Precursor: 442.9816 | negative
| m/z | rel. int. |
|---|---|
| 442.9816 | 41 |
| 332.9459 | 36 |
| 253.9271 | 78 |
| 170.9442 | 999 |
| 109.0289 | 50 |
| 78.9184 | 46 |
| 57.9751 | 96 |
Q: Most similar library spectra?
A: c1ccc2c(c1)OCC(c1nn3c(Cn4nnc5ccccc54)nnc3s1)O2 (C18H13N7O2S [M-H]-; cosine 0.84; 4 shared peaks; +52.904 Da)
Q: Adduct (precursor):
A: [M-H]-
Q: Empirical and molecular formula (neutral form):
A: C18H13BrN4O3S
Q: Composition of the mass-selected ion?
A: C18H12BrN4O3S-
Q: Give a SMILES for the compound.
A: Brc1ccc(OCc2nnc3sc(C4COc5ccccc5O4)nn23)cc1
Q: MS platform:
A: Orbitrap ID-X
Q: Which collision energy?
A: 15% (normalized)
